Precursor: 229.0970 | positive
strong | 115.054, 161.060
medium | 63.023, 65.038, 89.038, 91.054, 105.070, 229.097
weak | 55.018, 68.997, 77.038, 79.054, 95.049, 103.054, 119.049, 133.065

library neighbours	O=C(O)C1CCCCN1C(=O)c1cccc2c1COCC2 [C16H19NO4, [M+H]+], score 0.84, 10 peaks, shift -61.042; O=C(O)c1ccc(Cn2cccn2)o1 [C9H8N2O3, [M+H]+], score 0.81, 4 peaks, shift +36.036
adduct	[M+H]+
neutral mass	228.0899
formula	C13H12N2O2
precursor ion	C13H13N2O2+
fragments	161.060 C10H9O2+; 115.054 C9H7+; 89.038 C7H5+
rdbe	9
class	Cinnamic acids
name	ozagrel
smiles	O=C(O)C=Cc1ccc(Cn2ccnc2)cc1
instrument	Orbitrap ID-X, MSn scans merged into one pseudo-MS2
collision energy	NCE 20/30/40/60 merged
